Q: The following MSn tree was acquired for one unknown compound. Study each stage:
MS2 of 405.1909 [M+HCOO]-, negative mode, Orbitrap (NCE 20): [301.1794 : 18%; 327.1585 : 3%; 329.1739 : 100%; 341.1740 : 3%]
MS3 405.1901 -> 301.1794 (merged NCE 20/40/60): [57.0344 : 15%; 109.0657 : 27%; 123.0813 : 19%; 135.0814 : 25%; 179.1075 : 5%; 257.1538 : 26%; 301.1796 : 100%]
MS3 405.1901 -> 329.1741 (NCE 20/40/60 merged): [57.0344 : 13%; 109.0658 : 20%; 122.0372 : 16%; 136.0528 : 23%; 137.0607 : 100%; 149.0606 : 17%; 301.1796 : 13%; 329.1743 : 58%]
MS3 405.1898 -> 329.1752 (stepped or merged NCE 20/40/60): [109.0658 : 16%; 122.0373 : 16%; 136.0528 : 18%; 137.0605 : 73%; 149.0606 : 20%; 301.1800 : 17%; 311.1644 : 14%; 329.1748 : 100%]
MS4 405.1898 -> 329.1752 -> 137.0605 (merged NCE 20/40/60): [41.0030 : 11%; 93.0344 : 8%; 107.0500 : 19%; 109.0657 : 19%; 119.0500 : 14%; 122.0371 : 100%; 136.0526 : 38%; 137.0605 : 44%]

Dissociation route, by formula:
C22H29O7- -(C3H4O4)-> C19H25O3-
C22H29O7- -(C2H4O3)-> C20H25O4- -(C12H16O2)-> C8H9O2-
Formula: C21H28O5
Np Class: Terpenoids; Steroids; Pregnane steroids
Name: cortisone
Smiles: CC12CCC(=O)C=C1CCC1C2C(=O)CC2(C)C1CCC2(O)C(=O)CO
Main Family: Hominidae
